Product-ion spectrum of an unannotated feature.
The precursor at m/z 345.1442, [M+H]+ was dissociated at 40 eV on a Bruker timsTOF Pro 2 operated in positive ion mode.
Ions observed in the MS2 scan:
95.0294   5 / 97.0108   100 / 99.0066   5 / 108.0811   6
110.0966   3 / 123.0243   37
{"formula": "C19H21FN2OS", "groups": "amide, secondary amine, benzene ring, piperidine, thiophene, aryl fluoride", "smiles": "O=C(c1ccc(F)cc1)N(Cc1ccsc1)C1CC12CCNCC2"}
